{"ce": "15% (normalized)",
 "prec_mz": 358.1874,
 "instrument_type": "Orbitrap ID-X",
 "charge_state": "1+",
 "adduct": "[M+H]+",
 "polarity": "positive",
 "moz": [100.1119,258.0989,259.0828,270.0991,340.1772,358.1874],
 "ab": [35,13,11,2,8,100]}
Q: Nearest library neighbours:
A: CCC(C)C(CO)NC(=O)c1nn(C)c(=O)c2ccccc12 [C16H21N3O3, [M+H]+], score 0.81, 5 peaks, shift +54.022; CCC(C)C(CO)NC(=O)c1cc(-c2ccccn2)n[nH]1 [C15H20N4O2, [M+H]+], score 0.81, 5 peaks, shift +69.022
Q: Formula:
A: C18H23N5O3
Q: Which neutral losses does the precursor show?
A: H2O (water) to 340.1772
Q: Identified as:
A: Olorinab
Q: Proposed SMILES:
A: CC(C)(C)C(CO)NC(=O)c1nn(-c2c[n+]([O-])ccn2)c2c1CC1CC21
